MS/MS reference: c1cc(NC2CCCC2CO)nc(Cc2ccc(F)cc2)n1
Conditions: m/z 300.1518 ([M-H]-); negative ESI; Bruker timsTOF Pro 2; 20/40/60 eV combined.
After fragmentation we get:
over 30%: 202.079 [C11H9FN3-]; 300.152 [C17H19FN3O-]
5 to 30%: 134.041; 242.110 [C14H13FN3-]
up to 5%: 92.025 [C4H2N3-]
CCS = 175.1
